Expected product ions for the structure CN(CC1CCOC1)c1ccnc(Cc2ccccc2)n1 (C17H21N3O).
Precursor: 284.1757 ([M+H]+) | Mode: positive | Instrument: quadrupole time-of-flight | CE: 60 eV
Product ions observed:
TALL, above 30% of base peak: m/z 91.0549 169.0767 198.1035 200.1191
MEDIUM, 5-30%: m/z 83.0613 95.0610 212.1186
SHORT, below 5%: m/z 66.0351 81.0457 93.0455 122.0714 130.0659 144.0818 168.0679 171.0927 183.0933
Collision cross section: 170.4
